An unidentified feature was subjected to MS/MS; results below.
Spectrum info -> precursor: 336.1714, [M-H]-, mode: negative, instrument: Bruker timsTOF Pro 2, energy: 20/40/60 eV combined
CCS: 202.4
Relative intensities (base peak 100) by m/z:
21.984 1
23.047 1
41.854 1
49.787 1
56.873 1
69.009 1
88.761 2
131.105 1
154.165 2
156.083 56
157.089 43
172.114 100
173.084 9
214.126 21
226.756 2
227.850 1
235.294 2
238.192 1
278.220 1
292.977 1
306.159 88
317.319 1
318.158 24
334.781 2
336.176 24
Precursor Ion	C20H22N3O2-
Fragments	172.114 C12H14N-, 157.089 C11H11N-, 156.083 C11H10N-
Formula	C20H23N3O2
Rdbe	11
Smiles	CC(C)(C)c1ccc2[nH]c(C(=O)NC(CO)c3cccnc3)cc2c1
